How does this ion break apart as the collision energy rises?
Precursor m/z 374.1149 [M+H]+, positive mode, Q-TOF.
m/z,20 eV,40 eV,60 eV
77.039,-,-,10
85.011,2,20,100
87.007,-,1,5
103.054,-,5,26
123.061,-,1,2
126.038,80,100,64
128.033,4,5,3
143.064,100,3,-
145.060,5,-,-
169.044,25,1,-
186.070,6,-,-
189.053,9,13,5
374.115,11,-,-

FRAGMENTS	189.053 C9H8F3O+; 126.038 C6H8NS+; 103.054 C8H7+
FORMULA	C16H18F3N3O2S
SMILES	Cc1nc(CNC(=O)NC(C)c2ccc(OC(F)(F)F)cc2)c(C)s1
